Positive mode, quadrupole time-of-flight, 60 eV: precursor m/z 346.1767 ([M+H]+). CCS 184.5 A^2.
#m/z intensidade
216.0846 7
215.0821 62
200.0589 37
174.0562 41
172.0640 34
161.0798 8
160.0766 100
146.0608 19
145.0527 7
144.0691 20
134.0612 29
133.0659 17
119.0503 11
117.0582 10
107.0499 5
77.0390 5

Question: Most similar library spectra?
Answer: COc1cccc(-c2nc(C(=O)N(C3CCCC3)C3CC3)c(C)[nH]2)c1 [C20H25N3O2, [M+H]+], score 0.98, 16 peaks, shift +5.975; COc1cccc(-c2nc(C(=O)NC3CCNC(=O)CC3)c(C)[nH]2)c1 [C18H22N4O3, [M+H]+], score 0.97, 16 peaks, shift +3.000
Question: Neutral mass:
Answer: 345.1689
Question: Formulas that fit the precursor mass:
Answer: C12H29Cl2N5O2 (-1.2 ppm), C18H23N3O4 (+1.6 ppm), C10H28ClN7O2S (-5.6 ppm), C14H29ClFNO5 (-7.0 ppm), C14H19N9O2 (+9.4 ppm); 47 CHNOPSFCl formulas within 10 ppm
Question: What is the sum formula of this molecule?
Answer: C18H23N3O4
Question: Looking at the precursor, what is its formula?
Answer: C18H24N3O4+
Question: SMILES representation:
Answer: COc1cccc(-c2nc(C(=O)N3CC(OC)CC3CO)c(C)[nH]2)c1
